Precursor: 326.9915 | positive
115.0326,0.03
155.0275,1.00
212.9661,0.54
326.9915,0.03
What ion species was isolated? [M+H]+
Predicted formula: C11H11BrN4OS
What's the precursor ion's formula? C11H12BrN4OS+
What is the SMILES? n1cc(Br)ccc1NC(=O)CSc1nccn1C
Instrument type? Orbitrap ID-X
Energy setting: NCE 20%
